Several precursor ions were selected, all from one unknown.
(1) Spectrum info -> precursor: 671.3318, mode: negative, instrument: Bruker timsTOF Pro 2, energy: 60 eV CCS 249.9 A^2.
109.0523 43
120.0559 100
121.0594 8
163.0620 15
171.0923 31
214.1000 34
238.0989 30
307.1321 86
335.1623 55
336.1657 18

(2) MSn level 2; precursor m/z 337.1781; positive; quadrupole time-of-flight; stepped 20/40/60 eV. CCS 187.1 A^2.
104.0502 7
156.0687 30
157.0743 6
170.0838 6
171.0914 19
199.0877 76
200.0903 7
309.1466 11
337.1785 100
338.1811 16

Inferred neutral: 336.1695 from 671.3318 as [2M-H]-, 336.1708 from 337.1781 as [M+H]+
1. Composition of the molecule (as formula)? C18H20N6O
2. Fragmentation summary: from the [M+H]+ precursor, 309.1466 C16H17N6O+; 199.0877 C12H11N2O+; 171.0914 C11H11N2+; 170.0838 C11H10N2+; 156.0687 C10H8N2+
3. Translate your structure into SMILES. C1CC1c1ncc2ccc(C(=O)NC3(c4nnc[nH]4)CCC3)c(C)n12
